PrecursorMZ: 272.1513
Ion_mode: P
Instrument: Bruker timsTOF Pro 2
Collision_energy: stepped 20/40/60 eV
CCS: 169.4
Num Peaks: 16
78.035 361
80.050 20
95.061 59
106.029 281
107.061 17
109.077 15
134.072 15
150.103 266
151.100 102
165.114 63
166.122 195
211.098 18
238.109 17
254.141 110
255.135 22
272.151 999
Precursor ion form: [M+H]+. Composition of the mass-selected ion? C14H18N5O+. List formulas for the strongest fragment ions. 254.141 C14H16N5+; 151.100 C7H11N4+; 150.103 C8H12N3+; 106.029 C6H4NO+; 78.035 C5H4N+. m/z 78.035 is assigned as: C5H4N+. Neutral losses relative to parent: H2O (water) to 254.141. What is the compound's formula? C14H17N5O. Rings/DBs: 9. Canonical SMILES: Cc1cc(CNC(=O)c2cccnc2)nc(N(C)C)n1. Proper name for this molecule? N-{[2-(dimethylamino)-6-methylpyrimidin-4-yl]methyl}pyridine-3-carboxamide.
